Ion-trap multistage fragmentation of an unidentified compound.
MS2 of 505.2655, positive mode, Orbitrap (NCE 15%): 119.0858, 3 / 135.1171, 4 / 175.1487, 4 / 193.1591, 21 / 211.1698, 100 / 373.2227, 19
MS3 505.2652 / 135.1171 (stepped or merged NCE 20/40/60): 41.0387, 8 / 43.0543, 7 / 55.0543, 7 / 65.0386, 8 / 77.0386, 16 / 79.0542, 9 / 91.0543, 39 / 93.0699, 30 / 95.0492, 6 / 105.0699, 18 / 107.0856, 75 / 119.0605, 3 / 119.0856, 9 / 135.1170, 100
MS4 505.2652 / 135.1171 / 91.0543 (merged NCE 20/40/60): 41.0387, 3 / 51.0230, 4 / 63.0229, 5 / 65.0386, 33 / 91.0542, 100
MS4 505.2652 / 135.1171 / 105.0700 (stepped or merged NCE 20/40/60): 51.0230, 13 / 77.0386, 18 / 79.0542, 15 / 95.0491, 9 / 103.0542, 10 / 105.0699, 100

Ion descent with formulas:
C24H41O11+, minus C14H26O11 gives C10H15+, minus C3H8 gives C7H7+
C24H41O11+, minus C14H26O11 gives C10H15+, minus C2H6 gives C8H9+
{"adduct": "[M+H]+", "formula": "C24H40O11", "class": "Fatty acyl glycosides", "np_class": "Terpenoids; Apocarotenoids; Apocarotenoids(ε-)", "name": "2-Cyclohexen-1-one, 3,5,5-trimethyl-4-(3-((6-O-beta-D-xylopyranosyl-beta-D-glucopyranosyl)oxy)butyl)-", "smiles": "OC1COC(OCC2OC(OC(C)CCC3C(C)=CC(=O)CC3(C)C)C(O)C(O)C2O)C(O)C1O", "reported_from": "Salacia chinensis"}
